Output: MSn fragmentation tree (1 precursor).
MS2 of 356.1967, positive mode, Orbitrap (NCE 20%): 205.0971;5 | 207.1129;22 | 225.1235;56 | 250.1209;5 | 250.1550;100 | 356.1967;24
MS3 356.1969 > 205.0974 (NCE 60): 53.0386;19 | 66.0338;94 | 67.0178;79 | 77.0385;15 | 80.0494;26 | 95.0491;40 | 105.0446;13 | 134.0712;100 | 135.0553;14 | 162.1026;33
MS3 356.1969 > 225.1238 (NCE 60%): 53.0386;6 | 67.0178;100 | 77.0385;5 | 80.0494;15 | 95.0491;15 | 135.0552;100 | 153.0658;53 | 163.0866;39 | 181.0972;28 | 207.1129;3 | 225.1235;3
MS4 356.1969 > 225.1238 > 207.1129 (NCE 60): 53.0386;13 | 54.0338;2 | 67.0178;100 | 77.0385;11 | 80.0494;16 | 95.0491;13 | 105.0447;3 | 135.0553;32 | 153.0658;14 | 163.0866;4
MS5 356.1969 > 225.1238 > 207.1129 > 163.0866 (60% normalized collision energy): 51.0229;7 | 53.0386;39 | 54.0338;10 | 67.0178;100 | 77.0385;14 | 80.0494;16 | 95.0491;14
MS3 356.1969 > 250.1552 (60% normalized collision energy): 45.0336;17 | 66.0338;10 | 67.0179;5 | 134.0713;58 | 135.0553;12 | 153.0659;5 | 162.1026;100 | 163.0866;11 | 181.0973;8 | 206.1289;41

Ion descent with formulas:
C20H26N3O3+ -(C9H13NO)-> C11H13N2O2+
C20H26N3O3+ -(C7H6O)-> C13H20N3O2+
adduct: [M+H]+
formula: C20H25N3O3
smiles: CCn1nc(C(=O)N2CCOc3ccccc3C2)c2c1C(C)OC(C)C2
